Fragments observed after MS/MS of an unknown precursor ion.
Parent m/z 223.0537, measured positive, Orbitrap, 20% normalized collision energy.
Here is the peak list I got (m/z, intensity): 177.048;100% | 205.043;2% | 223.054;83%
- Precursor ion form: [M+H]+
- Assigned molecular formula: C10H10N2O2S
- Structural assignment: s1c(N(C)CC(=O)O)nc2ccccc12
